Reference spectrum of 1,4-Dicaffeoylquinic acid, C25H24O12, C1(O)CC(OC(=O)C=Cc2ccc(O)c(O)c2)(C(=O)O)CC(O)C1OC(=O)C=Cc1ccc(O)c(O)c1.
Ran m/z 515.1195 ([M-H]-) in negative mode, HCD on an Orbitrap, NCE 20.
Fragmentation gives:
161.0242:21 173.0452:129 179.0347:117 203.0346:719 255.0658:94 299.0557:347 317.0662:319 335.0769:82 353.0873:999 515.1192:63
